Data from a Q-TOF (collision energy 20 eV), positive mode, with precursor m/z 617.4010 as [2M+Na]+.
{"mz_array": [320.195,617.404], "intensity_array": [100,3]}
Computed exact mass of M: 297.2052. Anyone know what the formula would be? C15H27N3O3. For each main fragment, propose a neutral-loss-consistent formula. 320.195 C15H27N3NaO3+.
